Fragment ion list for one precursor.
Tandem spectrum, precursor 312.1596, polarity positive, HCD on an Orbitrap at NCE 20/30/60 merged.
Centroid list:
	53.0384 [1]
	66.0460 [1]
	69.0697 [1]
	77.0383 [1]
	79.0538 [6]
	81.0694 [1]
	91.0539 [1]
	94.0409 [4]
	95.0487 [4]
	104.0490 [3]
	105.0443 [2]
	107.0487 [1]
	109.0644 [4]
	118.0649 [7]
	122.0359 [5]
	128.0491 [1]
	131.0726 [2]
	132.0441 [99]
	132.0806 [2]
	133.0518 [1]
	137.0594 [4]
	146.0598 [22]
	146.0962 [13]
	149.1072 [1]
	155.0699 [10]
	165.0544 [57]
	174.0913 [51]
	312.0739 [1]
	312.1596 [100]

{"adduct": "[M+H]+", "neutral_mass": "311.1521", "formula": "C19H21NO3", "rdbe": "10", "smiles": "COc1ccc(C(=O)N2CCCCc3ccccc32)cc1OC", "name": "1-(3,4-dimethoxybenzoyl)-2,3,4,5-tetrahydro-1H-1-benzazepine"}
